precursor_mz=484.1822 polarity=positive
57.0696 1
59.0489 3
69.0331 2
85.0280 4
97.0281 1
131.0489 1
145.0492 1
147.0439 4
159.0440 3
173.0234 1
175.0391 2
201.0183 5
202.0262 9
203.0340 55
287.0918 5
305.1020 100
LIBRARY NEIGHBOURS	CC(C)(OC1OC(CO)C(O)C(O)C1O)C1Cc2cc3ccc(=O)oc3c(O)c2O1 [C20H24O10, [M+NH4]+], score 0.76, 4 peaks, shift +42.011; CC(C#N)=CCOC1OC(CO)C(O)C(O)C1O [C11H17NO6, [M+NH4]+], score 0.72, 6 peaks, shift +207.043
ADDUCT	[M+NH4]+
FORMULA	C22H26O11
FRAGMENTS	305.1020 C16H17O6+; 287.0918 C16H15O5+; 203.0340 C11H7O4+; 202.0262 C11H6O4+; 201.0183 C11H5O4+; 159.0440 C10H7O2+; 85.0280 C4H5O2+
SMILES	C(C)(C)(OC1OC(CO)C(O)C(O)C1O)C(O)COc1c2ccoc2cc2oc(=O)ccc12
INSTRUMENT	Orbitrap ID-X
COLLISION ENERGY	stepped or merged NCE 15/20/60
